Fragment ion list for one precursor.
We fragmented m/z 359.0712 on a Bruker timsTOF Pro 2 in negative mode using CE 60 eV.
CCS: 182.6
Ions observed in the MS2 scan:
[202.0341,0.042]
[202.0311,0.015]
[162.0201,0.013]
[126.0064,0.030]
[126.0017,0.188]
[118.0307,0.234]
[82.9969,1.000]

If [M-H]- is correct, the neutral compound is 359.0712 + 1.0073 = 360.0785 Da.
Mass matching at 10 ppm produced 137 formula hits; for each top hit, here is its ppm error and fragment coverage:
C10H16N8O3S2 -0.6 ppm, 100%
C15H10F2N6O3 +0.6 ppm, 100%
C17H16N2O5S +1.3 ppm, 100%
No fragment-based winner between C17H16N2O5S and C10H16N8O3S2; C17H16N2O5S is assigned (+1.3 ppm, RDBE 11).
Key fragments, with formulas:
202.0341 C11H8NOS-, loss of C6H7NO4
126.0017 C5H4NOS-, loss of C12H11NO4
118.0307 C7H4NO-, loss of C10H11NO4S
82.9969 C4H3S-, loss of C13H12N2O5
Everything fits O=C(Nc1cccc(C(=O)N2CCOCC2C(=O)O)c1)c1cccs1, a C17H16N2O5S molecule.
